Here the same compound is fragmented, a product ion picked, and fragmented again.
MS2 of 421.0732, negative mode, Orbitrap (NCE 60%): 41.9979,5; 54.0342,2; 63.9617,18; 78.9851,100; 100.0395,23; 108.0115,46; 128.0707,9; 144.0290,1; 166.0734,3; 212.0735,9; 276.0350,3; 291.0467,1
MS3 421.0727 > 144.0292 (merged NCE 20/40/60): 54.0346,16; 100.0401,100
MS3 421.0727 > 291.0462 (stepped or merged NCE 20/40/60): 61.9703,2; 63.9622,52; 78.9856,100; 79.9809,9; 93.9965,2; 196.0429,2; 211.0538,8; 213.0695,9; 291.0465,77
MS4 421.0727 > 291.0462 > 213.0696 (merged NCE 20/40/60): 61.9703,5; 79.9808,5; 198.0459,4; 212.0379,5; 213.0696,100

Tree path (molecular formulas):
C15H21N2O8S2- -(C10H15NO4S2)-> C5H6NO4-
C15H21N2O8S2- -(C5H6O4)-> C10H15N2O4S2- -(CH2O2S)-> C9H13N2O2S-
Question: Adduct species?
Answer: [M-H]-
Question: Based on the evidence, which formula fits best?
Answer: C15H22N2O8S2
Question: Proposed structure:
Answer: Cc1ccc(S(=O)(=O)NC(CCC(=O)O)C(=O)O)c(C)c1N(C)S(C)(=O)=O
